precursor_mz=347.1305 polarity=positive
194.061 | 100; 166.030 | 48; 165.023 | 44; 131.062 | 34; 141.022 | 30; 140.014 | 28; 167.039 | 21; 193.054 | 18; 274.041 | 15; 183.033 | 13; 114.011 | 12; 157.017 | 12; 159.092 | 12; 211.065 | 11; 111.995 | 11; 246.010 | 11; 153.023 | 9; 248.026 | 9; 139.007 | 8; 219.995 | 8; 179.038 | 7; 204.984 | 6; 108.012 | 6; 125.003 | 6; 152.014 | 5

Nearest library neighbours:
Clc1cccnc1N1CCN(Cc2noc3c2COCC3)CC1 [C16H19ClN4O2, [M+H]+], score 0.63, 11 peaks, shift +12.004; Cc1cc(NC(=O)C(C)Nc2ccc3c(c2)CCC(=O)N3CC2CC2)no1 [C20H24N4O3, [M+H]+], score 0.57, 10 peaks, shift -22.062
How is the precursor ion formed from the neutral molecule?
[M+H]+
Computed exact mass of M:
346.1230
Neutral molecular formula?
C14H23ClN4O2S
What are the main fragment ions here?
274.041 C10H13ClN3O2S+; 114.011 C5H5ClN+; 111.995 C5H3ClN+
Anyone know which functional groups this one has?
tertiary amine, sulfonamide, pyridine, piperidine, aryl chloride
Best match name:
3-chloro-5-{[3-(dimethylamino)piperidin-1-yl]sulfonyl}-N-ethylpyridin-2-amine
Best-matching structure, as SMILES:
CCNc1ncc(S(=O)(=O)N2CCCC(N(C)C)C2)cc1Cl
MS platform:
Bruker timsTOF Pro 2
Energy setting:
60 eV
CCS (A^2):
182.7
